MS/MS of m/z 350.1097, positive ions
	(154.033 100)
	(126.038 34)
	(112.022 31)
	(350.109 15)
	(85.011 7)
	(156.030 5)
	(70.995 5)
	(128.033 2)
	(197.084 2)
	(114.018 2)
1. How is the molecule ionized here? [M+H]+
2. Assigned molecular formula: C17H20ClN3OS
3. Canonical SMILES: c1cc(N2CCN(C(=O)CCc3csc(C)n3)CC2)ccc1Cl
4. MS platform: Bruker timsTOF Pro 2
5. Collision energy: 20/40/60 eV combined
6. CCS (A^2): 188.1
